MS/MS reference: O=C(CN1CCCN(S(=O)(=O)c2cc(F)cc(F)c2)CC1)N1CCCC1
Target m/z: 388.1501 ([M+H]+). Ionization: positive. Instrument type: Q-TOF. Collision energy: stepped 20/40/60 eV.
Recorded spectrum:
#m/z	Abundance (%)	label
289.083	100	C12H15F2N2O2S+
388.152	89	C17H24F2N3O3S+
111.093	13	C6H11N2+
112.100	10	C6H12N2+
246.040	8	C10H10F2NO2S+
82.066	7	C5H8N+
176.982	2	C6H3F2O2S+
97.077	2	C5H9N2+
113.021	2	C6H3F2+
234.040	2	C9H10F2NO2S+
83.074	2	C5H9N+
